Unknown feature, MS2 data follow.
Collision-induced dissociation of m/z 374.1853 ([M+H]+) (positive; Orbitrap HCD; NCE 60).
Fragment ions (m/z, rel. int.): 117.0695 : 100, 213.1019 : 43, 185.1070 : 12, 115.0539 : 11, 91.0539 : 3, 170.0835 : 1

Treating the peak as [M+H]+ leaves a neutral of 374.1853 - 1.0073 = 373.1780 Da.
formula_candidates=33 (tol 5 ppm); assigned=C23H23N3O2; error=-2.7 ppm; rdbe=14
Going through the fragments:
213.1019 C13H13N2O+, loss of C10H11NO
185.1070 C12H13N2+, loss of C11H11NO2
117.0695 C9H9+, loss of C14H15N3O2
115.0539 C9H7+, loss of C14H17N3O2
91.0539 C7H7+, loss of C16H17N3O2; benzyl/tropylium
Candidate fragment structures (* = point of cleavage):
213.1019 *CN1C(=O)C2CCCC2=Nc2ccccc21
117.0695 *C1CCc2ccccc21
115.0539 *C1CCc2ccccc21
91.0539 *Cc1ccccc1*
What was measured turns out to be C(C(=O)NC1CCc2ccccc21)N1C(=O)C2CCCC2=Nc2ccccc21, i.e. C23H23N3O2.
